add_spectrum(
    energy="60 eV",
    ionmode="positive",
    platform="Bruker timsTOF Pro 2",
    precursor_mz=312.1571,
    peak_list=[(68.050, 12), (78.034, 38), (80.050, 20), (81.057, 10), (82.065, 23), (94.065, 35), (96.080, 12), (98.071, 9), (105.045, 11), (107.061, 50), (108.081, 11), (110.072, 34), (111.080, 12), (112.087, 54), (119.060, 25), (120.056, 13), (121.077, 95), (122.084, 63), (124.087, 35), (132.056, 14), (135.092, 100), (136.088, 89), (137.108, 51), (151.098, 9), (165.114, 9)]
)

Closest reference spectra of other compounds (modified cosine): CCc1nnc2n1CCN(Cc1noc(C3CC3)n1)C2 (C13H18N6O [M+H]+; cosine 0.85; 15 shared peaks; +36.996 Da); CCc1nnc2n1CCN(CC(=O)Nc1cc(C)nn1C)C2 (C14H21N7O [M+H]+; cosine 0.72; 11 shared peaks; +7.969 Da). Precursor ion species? [M+H]+. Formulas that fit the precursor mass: C15H17N7O (+1.2 ppm), C14H27ClFNOS (+4.0 ppm), C19H21NO3 (-7.5 ppm); 29 CHNOPSFCl formulas within 10 ppm. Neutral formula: C15H17N7O. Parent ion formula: C15H18N7O+. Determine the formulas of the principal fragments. 136.088 C7H10N3+, 124.087 C6H10N3+, 122.084 C7H10N2+, 121.077 C7H9N2+, 112.087 C5H10N3+, 110.072 C5H8N3+, 107.061 C6H7N2+, 78.034 C5H4N+. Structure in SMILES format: CCc1nnc2n1CCN(Cc1nc(-c3cccnc3)no1)C2. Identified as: 3-[5-({3-ethyl-5H,6H,7H,8H-[1,2,4]triazolo[4,3-a]pyrazin-7-yl}methyl)-1,2,4-oxadiazol-3-yl]pyridine.
